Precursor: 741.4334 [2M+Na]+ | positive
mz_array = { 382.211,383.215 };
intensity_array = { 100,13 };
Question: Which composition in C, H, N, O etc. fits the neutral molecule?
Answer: C20H29N3O3
Question: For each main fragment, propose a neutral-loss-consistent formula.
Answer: 382.211 C20H29N3NaO3+
Question: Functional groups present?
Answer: amide; alcohol; tertiary amine; benzene ring; piperidine
Question: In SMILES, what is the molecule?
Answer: Cc1ccc(CN(C(=O)CN2CCCC(O)(CC(N)=O)C2)C2CC2)cc1
Question: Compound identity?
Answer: 2-[3-(carbamoylmethyl)-3-hydroxypiperidin-1-yl]-N-cyclopropyl-N-[(4-methylphenyl)methyl]acetamide
Question: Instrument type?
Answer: Bruker timsTOF Pro 2
Question: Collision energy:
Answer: 40 eV
Question: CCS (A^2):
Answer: 266.6
